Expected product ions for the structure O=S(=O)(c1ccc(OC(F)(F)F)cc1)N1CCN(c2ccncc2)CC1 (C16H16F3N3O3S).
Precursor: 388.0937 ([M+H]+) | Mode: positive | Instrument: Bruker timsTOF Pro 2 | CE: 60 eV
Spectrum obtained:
(79.042, 0.30)
(80.049, 0.08)
(93.058, 0.09)
(94.065, 0.05)
(106.066, 0.02)
(107.061, 1.00)
(108.069, 0.65)
(119.062, 0.03)
(121.077, 0.37)
(134.073, 0.07)
(135.093, 0.14)
(162.104, 0.14)
